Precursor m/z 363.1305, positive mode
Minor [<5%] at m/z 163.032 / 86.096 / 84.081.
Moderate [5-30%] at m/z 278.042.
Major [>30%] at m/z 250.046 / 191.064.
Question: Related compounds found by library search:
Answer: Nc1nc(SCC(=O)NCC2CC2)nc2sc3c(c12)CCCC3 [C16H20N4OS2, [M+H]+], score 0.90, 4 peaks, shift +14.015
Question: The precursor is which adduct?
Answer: [M+H]+
Question: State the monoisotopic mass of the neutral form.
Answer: 362.1235
Question: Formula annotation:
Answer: C17H22N4OS2
Question: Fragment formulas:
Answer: 278.042 C12H12N3OS2+; 250.046 C11H12N3S2+; 191.064 C10H11N2S+
Question: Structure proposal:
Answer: s1c2c(c3c(N)nc(SCC(=O)N4CCCCC4)nc13)CCCC2
Question: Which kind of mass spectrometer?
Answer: Orbitrap ID-X
Question: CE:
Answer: 60% (normalized)
